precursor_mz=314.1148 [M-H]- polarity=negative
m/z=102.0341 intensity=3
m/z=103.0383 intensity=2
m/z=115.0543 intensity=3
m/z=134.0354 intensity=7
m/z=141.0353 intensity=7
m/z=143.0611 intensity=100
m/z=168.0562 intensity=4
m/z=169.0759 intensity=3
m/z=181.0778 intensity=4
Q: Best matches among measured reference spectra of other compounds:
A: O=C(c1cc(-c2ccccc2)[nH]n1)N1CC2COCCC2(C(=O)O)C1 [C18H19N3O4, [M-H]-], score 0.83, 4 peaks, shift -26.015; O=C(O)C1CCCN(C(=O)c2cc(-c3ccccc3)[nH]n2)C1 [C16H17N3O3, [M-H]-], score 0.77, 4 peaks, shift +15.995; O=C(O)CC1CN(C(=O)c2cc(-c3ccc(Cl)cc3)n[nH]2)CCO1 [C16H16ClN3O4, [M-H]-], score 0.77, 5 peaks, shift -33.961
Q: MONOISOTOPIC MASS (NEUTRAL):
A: 315.1219
Q: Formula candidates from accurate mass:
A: C16H17N3O4 (+0.5 ppm), C17H13N7 (-3.7 ppm), C11H26ClN3OS2 (+4.7 ppm), C14H16F3N3O2 (+8.3 ppm); 44 CHNOPSFCl formulas within 10 ppm
Q: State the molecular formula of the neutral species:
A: C16H17N3O4
Q: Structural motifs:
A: carboxylic acid; amide; benzene ring; morpholine; pyrazole
Q: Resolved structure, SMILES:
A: O=C(O)CC1CN(C(=O)c2cc(-c3ccccc3)[nH]n2)CCO1
Q: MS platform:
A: Bruker timsTOF Pro 2
Q: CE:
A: 60 eV
Q: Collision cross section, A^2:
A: 187.5
